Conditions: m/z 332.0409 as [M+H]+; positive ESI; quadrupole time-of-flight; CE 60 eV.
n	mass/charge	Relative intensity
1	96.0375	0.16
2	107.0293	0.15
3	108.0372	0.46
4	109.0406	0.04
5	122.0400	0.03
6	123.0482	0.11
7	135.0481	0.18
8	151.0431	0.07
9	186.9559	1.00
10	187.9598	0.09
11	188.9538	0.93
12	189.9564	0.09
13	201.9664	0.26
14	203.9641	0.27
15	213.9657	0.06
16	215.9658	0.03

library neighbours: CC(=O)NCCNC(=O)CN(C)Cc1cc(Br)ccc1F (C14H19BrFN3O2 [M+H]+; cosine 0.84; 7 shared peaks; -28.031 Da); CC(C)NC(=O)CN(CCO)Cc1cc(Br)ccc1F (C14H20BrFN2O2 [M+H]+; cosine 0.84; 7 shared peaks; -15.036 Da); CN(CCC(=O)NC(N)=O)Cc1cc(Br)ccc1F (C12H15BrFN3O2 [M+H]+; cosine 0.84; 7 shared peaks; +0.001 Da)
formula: C12H15BrFN3O2
groups: amide, secondary amine, benzene ring, aryl fluoride, aryl bromide
smiles: CN(C)C(=O)CNC(C(N)=O)c1ccc(Br)cc1F
